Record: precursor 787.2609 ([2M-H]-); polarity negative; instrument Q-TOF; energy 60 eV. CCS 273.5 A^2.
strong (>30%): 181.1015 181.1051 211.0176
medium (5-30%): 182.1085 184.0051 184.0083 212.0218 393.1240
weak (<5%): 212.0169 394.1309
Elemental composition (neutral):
C22H22N2O3S
Report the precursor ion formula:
C44H43N4O6S2-
Assigned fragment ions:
211.0176 C8H7N2O3S-, 184.0083 C7H6NO3S-
Best-matching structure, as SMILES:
CC(CNS(=O)(=O)c1ccc(C(N)=O)cc1)(c1ccccc1)c1ccccc1
